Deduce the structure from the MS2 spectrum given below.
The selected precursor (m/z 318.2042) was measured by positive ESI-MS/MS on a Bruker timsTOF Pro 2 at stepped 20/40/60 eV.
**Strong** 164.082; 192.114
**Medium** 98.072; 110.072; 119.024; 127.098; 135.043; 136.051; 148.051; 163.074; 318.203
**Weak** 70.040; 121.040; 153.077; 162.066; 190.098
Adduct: [M+H]+
Formula: C15H23N7O
Smiles: CCN(CC)c1ccc(NC(=O)NCc2nncn2CC)cn1
